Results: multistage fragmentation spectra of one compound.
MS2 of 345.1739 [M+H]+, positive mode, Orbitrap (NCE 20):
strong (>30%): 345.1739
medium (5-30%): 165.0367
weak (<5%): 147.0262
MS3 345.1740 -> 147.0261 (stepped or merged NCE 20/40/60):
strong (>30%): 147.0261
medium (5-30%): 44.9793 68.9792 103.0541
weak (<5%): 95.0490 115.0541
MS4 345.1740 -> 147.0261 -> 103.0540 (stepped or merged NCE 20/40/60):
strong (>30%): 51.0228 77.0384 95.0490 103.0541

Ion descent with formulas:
C18H25N4OS+ -(C9H18N4O)-> C9H7S+ -(CS)-> C8H7+
formula	C18H24N4OS
smiles	CCSc1ccccc1C(=O)N1CCN(c2nccn2CC)CC1
